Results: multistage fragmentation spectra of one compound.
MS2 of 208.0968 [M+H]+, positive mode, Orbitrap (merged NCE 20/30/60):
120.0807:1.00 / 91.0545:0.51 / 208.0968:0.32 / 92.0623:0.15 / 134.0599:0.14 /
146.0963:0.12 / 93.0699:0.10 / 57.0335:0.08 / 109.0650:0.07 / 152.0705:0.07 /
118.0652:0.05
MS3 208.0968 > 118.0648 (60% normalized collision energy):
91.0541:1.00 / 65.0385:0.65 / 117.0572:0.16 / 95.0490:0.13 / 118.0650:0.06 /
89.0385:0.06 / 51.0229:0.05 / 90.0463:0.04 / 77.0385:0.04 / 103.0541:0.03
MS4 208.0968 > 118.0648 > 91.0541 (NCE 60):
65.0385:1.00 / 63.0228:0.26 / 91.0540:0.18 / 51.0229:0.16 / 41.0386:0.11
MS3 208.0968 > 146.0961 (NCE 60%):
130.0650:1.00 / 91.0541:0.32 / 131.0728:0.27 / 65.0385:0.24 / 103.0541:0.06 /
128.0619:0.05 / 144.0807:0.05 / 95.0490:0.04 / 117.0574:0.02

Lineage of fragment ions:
C11H14NO3+ -(C3H6O3)-> C8H8N+ -(CHN)-> C7H7+
C11H14NO3+ -(CH2O3)-> C10H12N+
Formula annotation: C11H13NO3. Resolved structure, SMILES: Cc1cccc(N2CC(CO)OC2=O)c1. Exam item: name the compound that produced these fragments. Toloxatone.
